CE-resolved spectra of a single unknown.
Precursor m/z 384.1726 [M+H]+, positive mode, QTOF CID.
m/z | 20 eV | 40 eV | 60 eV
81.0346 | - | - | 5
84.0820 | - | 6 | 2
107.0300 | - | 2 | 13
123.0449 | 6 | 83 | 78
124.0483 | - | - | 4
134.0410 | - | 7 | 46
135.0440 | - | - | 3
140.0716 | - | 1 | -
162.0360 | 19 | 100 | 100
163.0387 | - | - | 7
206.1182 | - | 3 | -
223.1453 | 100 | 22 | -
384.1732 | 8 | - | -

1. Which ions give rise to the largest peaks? 162.0360 C9H5FNO+; 134.0410 C8H5FN+
2. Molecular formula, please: C21H22FN3O3
3. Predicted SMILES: Cc1cc(C(=O)NC2CCN(C(=O)c3c[nH]c4cc(F)ccc34)CC2)c(C)o1
